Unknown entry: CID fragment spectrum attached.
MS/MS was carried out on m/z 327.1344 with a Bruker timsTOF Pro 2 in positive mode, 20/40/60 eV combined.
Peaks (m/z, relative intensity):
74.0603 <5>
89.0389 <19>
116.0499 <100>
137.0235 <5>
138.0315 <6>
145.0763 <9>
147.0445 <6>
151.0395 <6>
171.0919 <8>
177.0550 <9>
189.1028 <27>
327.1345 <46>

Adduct [M+H]+ -> M = 327.1344 - 1.0073 = 326.1271 Da
54 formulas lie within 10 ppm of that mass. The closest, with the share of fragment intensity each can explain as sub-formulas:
C18H18N2O4 +1.4 ppm, 100%
C15H19FN2O5 -2.1 ppm, 100%
C12H19N6O3P +4.6 ppm, 100%
Candidate C18H18N2O4 preferred (+1.4 ppm, RDBE 11); candidates such as C15H19FN2O5 achieve the same coverage only with more heteroatom kinds.
Main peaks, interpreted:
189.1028 C11H13N2O+, loss of C7H6O3
177.0550 C10H9O3+, loss of C8H10N2O
145.0763 C9H9N2+, loss of C9H10O4
116.0499 C8H6N+, loss of C10H13NO4
89.0389 C7H5+, loss of C11H14N2O4
Parts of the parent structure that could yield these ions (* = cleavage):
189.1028 *CC(O)CNCc1ccc(C#N)cc1
177.0550 *CC(*)COc1ccc2c(c1)OCO2
145.0763 *CNCc1ccc(C#N)cc1
116.0499 *Cc1ccc(C#N)cc1
Hit: 4-({[3-(1,3-dioxaindan-5-yloxy)-2-hydroxypropyl]amino}methyl)benzonitrile, C18H18N2O4, N#Cc1ccc(CNCC(O)COc2ccc3c(c2)OCO3)cc1
Stereochemistry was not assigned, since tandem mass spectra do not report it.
